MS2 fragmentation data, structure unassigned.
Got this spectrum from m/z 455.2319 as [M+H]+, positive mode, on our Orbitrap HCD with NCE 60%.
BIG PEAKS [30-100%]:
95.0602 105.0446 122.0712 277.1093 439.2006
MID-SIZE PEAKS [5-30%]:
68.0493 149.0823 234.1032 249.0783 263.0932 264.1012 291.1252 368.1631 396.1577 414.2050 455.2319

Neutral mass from [M+H]+: 455.2319 - 1.0073 = 454.2246 Da.
73 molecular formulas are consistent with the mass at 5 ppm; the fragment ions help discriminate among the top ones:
C23H31N6O2P 0.0 ppm, 100%
C24H31ClN6O -0.4 ppm, 100%
C22H27FN8O2 +1.2 ppm, 95%
C14H31FN10O4S +2.6 ppm, 97%
C25H26N8O +3.7 ppm, 100%
Coverage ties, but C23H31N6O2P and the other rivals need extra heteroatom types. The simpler C25H26N8O is right (+3.7 ppm; RDBE 17).
Consistent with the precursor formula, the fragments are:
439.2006 C24H23N8O+, loss of CH4
396.1577 C22H18N7O+, loss of C3H9N
291.1252 C17H15N4O+, loss of C8H12N4
277.1093 C16H13N4O+, loss of C9H14N4
149.0823 C7H9N4+, loss of C18H18N4O
Structural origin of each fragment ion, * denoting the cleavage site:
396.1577 *C(=O)c1ccc(-n2nc(*)c3c(-n4cnc(-c5cnn(C)c5)c4)ccnc32)c(CC)c1
277.1093 *c1cc(C(N)=O)ccc1-n1nc(C(C)C)c2c(*)ccnc21
149.0823 *n1cnc(-c2cnn(C)c2)c1
The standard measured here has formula C25H26N8O and structure CCc1cc(C(N)=O)ccc1-n1nc(C(C)C)c2c(-n3cnc(-c4cnn(C)c4)c3)ccnc21.
